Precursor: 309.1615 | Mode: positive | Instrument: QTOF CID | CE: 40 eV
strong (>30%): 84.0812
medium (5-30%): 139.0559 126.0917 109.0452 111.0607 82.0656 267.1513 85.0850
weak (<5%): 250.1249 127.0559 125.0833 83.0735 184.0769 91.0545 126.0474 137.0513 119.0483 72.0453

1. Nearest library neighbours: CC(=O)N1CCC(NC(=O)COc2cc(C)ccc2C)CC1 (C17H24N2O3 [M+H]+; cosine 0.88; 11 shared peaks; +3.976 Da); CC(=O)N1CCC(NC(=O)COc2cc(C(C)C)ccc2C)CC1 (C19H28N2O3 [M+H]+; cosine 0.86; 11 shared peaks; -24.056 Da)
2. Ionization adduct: [M+H]+
3. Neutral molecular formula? C16H21FN2O3
4. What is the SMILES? CC(=O)N1CCC(NC(=O)COc2ccc(C)c(F)c2)CC1
5. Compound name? N-(1-acetylpiperidin-4-yl)-2-(3-fluoro-4-methylphenoxy)acetamide
